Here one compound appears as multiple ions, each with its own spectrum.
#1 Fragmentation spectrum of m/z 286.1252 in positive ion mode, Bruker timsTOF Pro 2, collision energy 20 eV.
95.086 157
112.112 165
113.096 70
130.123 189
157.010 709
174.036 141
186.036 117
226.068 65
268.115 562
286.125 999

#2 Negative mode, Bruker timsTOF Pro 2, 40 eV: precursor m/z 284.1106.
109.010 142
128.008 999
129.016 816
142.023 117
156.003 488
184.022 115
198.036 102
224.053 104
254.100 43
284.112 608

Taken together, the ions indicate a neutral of 285.1179 from 286.1252 as [M+H]+; 285.1179 from 284.1106 as [M-H]-.
1. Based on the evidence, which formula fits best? C14H17F2NO3
2. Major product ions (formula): from the [M-H]- precursor, 184.022 C8H4F2NO2-, 156.003 C7H2F2O2-, 142.023 C7H4F2O-, 129.016 C6H3F2O-, 128.008 C6H2F2O-
3. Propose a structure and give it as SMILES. C1CCC(CCCO)N1C(=O)c1cc(F)c(O)c(F)c1
